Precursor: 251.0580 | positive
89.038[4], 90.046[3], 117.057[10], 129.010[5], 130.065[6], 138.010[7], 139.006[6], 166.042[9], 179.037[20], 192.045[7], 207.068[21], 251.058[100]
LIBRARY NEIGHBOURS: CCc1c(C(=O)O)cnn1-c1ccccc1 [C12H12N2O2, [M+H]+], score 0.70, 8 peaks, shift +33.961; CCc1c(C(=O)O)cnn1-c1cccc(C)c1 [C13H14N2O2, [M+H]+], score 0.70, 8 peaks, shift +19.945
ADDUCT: [M+H]+
FORMULA: C12H11ClN2O2
NEUTRAL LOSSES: CO2 (carbon dioxide) to 207.068
SMILES: CCc1c(C(=O)O)cnn1-c1ccc(Cl)cc1
NAME: 1-(4-chlorophenyl)-5-ethyl-1H-pyrazole-4-carboxylic acid
INSTRUMENT: Orbitrap ID-X, MSn scans merged into one pseudo-MS2
COLLISION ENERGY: stepped or merged NCE 15/20/40/45/60
